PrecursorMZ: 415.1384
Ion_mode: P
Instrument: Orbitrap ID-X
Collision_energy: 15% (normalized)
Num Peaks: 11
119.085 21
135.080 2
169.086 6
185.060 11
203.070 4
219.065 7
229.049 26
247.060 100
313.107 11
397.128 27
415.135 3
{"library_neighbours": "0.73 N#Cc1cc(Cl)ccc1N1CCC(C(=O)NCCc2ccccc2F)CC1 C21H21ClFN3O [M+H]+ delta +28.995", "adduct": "[M+H]+", "formula": "C22H22O8", "fragments": "397.128 C22H21O7+, 247.060 C13H11O5+, 229.049 C13H9O4+", "class": "Podophyllotoxins", "np_class": "Shikimates and Phenylpropanoids / Lignans / Arylnaphthalene and aryltetralin lignans", "smiles": "COc1cc(C2c3cc4c(cc3C(O)C3COC(=O)C23)OCO4)cc(OC)c1OC", "name": "podophyllotoxin", "reported_from": "Sinopodophyllum hexandrum, Podophyllum peltatum, Dysosma pleiantha and 36 more"}
